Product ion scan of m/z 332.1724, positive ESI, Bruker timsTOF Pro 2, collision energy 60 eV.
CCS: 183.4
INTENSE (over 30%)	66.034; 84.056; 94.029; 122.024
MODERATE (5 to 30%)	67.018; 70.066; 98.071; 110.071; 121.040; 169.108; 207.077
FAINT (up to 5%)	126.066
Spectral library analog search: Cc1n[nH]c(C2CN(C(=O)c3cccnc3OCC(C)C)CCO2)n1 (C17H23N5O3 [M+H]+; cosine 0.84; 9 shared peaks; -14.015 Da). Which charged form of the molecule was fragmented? [M+H]+. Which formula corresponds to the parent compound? C16H21N5O3. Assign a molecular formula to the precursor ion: C16H22N5O3+. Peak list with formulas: 122.024 C6H4NO2+, 94.029 C5H4NO+, 84.056 C3H6N3+. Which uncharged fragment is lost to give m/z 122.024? C10H18N4O. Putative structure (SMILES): CC(C)Oc1cc(C(=O)N2CCOC(c3nncn3C)C2)ccn1. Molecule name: 2-(4-methyl-4H-1,2,4-triazol-3-yl)-4-[2-(propan-2-yloxy)pyridine-4-carbonyl]morpholine.
